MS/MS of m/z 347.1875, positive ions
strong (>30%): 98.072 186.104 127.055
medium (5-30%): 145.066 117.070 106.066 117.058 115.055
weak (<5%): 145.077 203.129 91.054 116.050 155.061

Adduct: [M+H]+
What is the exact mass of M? 346.1794
Which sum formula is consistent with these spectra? C21H22N4O
Assign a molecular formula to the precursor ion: C21H23N4O+
Degrees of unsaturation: 13
Groups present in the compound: amide; benzene ring
In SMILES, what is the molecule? Cc1nnc(C(NC(=O)C2CC2c2ccccc2)c2ccccc2)n1C
Instrument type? Bruker timsTOF Pro 2
Which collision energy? 40 eV
CCS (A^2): 191.6
